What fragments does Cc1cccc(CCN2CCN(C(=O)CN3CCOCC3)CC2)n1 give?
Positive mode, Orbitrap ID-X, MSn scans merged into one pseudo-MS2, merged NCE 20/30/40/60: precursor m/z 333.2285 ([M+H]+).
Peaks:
**SMALL PEAKS** 72.0806, 120.0807, 126.0547, 218.1654
**MID-SIZE PEAKS** 56.0494, 70.0649
**BIG PEAKS** 98.0598, 100.0755, 226.1551, 333.2286
